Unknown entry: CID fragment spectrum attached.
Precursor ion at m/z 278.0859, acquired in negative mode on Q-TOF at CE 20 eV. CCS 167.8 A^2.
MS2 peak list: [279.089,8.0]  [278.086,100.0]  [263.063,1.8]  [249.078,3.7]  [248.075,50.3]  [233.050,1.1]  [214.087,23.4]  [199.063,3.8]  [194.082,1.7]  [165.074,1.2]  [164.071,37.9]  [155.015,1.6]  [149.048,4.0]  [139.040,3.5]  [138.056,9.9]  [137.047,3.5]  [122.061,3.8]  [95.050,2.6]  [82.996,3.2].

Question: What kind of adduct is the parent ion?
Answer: [M-H]-
Question: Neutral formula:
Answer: C14H17NO3S
Question: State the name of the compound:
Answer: N-[3-hydroxy-1-(thiophen-2-yl)propyl]-2,5-dimethylfuran-3-carboxamide
Question: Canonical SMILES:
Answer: Cc1cc(C(=O)NC(CCO)c2cccs2)c(C)o1
